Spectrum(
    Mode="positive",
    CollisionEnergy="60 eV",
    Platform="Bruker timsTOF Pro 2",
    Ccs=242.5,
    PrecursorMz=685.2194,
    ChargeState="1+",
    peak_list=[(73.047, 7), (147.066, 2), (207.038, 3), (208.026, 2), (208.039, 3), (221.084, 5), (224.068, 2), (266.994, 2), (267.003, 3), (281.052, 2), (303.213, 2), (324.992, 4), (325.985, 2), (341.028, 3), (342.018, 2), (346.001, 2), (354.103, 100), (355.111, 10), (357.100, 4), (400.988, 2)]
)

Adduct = [2M+Na]+
Formula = C14H16F3N3O3
Smiles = NC(=O)C1CCCN(C(=O)Cn2cc(C(F)(F)F)ccc2=O)C1
